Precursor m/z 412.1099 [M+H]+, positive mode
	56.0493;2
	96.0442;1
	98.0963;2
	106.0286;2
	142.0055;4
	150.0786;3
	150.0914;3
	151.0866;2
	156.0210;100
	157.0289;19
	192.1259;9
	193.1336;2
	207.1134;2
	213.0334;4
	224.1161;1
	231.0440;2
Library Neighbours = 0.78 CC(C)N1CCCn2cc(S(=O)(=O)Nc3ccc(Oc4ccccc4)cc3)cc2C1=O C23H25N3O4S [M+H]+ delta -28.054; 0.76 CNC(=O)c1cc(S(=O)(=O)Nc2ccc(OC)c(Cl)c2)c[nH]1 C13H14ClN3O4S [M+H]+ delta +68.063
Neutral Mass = 411.1020
Candidate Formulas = C11H22ClN9O2S2 (0.0 ppm), C11H28Cl2N5O3PS (-0.3 ppm), C18H22ClN3O4S (+1.6 ppm); 106 CHNOPSFCl formulas within 5 ppm
Formula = C18H22ClN3O4S
Rdbe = 9
Name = N-(3-CHLORO-4-METHOXYPHENYL)-1-OXO-2-(PROPAN-2-YL)-1H,2H,3H,4H,5H-PYRROLO[1,2-A][1,4]DIAZEPINE-8-SULFONAMIDE
Smiles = COc1ccc(NS(=O)(=O)c2cc3n(c2)CCCN(C(C)C)C3=O)cc1Cl
Instrument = Orbitrap ID-X
Collision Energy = NCE 45
